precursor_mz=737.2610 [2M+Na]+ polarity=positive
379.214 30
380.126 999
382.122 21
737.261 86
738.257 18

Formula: C18H20ClN5O
Instrument: Bruker timsTOF Pro 2
Collision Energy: 20/40/60 eV combined
Ccs: 274.7
